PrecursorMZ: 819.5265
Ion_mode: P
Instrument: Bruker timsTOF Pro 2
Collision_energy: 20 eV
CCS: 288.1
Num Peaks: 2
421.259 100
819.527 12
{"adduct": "[2M+Na]+", "neutral_mass": "398.2682", "formula": "C23H34N4O2"}
